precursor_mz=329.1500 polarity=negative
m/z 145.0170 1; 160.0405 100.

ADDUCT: [M-H]-
NEUTRAL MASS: 330.1580
CANDIDATE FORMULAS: C10H26N4O6S (-0.1 ppm), C13H23ClN6O2 (+0.5 ppm), C19H23FN2S (+2.1 ppm), C18H22N2O4 (-2.1 ppm), C18H28ClFS (-3.5 ppm); 46 CHNOPSFCl formulas within 10 ppm
FORMULA: C18H22N2O4
SMILES: CCC(NC(=O)c1ccc2c(c1)C(=O)N(C)C2=O)C1CCOCC1
NAME: 2-methyl-N-[1-(oxan-4-yl)propyl]-1,3-dioxo-2,3-dihydro-1H-isoindole-5-carboxamide
INSTRUMENT: Bruker timsTOF Pro 2
COLLISION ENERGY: 40 eV
CCS: 185.1
